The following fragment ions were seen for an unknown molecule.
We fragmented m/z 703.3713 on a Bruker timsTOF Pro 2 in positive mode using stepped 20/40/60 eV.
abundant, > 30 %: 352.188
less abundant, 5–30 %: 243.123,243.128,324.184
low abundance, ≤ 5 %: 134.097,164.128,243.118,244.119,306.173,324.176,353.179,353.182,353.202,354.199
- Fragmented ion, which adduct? [2M+H]+
- Exact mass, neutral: 351.1808
- What's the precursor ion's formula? C36H43N14O2+
- Can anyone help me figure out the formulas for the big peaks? 352.188 C18H22N7O+, 243.123 C13H15N4O+
- Label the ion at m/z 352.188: C18H22N7O+
- Provide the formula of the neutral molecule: C18H21N7O
- Unsaturation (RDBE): 12
- Which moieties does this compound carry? amide, pyridine, pyrrolidine, imidazole
- Candidate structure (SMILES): Cc1nc2c(C(=O)N3CCCC3Cn3cc(C4CC4)nn3)ccnc2[nH]1
